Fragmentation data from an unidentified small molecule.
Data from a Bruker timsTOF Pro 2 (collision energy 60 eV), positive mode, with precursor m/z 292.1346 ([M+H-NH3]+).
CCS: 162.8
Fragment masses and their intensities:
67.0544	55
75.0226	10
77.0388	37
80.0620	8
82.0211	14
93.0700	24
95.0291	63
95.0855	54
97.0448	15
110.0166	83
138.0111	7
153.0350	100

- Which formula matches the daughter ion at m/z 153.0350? C8H6FO2+
- What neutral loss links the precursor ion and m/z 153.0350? C8H13NO
- Proposed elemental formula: C16H21FN2O3
- Unsaturation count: 7
- Structure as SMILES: c1c(OC)ccc(C(=O)NC2CCCCCC2C(N)=O)c1F
